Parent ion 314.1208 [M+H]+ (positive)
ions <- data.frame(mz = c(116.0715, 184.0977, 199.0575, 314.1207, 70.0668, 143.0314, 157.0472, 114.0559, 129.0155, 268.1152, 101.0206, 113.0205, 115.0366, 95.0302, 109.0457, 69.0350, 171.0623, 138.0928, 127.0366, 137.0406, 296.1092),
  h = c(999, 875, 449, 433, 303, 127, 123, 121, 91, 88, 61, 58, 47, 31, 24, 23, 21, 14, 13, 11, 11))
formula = C15H17F2NO4
fragments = 199.0575 C10H9F2O2+, 116.0715 C5H10NO2+, 70.0668 C4H8N+
smiles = O=C(O)C1CCCN1C(=O)CCCOc1ccc(F)cc1F
instrument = Bruker timsTOF Pro 2
collision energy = stepped 20/40/60 eV
ccs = 168.9
